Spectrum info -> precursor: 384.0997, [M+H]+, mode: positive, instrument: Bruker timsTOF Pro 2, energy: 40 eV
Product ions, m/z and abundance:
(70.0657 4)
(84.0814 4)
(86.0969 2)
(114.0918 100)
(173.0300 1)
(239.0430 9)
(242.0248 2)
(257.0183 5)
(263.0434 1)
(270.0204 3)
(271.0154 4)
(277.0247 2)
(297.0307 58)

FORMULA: C17H16F3N3O2S
FRAGMENTS: 297.0307 C13H8F3N2OS+, 257.0183 C13H6FN2OS+, 239.0430 C11H6F3N2O+, 114.0918 C6H12NO+, 70.0657 C4H8N+
NEUTRAL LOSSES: C4H9NO (morpholine) to 297.0307
SMILES: N#Cc1c(C(F)(F)F)cc(-c2ccco2)nc1SCCN1CCOCC1
